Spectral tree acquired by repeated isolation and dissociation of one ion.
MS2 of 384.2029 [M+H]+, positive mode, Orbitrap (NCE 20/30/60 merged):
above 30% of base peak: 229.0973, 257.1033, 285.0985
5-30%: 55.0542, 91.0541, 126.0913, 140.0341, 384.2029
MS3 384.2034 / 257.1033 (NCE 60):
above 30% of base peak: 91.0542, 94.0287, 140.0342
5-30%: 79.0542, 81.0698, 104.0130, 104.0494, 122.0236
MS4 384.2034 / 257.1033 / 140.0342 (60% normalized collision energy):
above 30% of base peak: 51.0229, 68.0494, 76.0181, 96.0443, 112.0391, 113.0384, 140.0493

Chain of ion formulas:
C20H26N5O3+, minus C7H13NO gives C13H13N4O2+
Deduce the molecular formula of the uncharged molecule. C20H25N5O3
Propose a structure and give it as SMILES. CC1CCCN(C(=O)C(Cc2cn(-c3cncc(C(=O)O)c3)nn2)C2CC2)C1
